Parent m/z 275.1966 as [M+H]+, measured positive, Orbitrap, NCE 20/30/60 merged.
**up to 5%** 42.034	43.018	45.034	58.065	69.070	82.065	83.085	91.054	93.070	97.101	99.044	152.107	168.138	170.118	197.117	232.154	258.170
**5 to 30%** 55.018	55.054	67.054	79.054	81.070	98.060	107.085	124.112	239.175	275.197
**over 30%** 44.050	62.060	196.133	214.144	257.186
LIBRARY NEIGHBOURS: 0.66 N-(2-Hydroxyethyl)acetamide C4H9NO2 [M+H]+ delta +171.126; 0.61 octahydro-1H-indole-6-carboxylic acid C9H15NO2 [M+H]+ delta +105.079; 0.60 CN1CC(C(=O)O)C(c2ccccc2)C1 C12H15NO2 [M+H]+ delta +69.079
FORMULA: C13H26N2O4
PRECURSOR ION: C13H27N2O4+
FRAGMENTS: 257.186 C13H25N2O3+; 214.144 C11H20NO3+; 196.133 C11H18NO2+
NEUTRAL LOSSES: H2O (water) to 257.186
GROUPS: amide, alcohol, long alkyl chain
SMILES: O=C(CCCCCCCC(=O)NCCO)NCCO
NAME: Adelmidrol
